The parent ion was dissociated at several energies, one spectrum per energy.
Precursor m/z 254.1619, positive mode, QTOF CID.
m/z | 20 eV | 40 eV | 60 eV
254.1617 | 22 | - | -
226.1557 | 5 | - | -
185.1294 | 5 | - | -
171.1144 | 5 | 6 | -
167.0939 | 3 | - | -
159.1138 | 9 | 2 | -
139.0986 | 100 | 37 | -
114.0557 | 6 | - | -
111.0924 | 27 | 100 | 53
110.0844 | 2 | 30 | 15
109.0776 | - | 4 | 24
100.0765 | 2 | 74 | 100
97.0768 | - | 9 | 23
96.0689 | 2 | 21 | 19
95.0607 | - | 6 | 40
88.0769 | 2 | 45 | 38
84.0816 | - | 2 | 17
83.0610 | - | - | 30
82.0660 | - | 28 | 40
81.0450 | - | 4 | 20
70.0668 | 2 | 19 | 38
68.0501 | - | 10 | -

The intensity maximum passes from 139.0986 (C6H11N4+) at low energy to 100.0765 (C5H10NO+) at high energy.
{"adduct": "[M+H]+", "fragments": "139.0986 C6H11N4+, 111.0924 C6H11N2+, 110.0844 C6H10N2+, 109.0776 C6H9N2+, 100.0765 C5H10NO+, 97.0768 C5H9N2+, 96.0689 C5H8N2+, 95.0607 C5H7N2+", "formula": "C11H19N5O2", "smiles": "CN(CC(=O)N1CCOCC1)Cc1cn(C)nn1", "name": "2-{methyl[(1-methyl-1H-1,2,3-triazol-4-yl)methyl]amino}-1-(morpholin-4-yl)ethan-1-one"}
